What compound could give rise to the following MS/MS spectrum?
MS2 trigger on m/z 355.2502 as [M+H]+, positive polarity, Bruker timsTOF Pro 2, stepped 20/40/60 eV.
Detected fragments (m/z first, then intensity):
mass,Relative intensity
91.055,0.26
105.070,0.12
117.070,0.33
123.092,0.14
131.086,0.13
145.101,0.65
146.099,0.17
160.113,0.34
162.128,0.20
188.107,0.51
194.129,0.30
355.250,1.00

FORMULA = C21H30N4O
SMILES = Cc1nn(C)c(C)c1CCCNC(=O)N1CCC(c2ccccc2)C1C
